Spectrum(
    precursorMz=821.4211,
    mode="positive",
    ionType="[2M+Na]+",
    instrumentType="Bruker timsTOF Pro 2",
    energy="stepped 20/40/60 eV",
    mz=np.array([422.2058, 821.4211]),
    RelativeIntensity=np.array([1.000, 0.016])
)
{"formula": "C22H29N3O4", "fragments": "422.2058 C22H29N3NaO4+"}
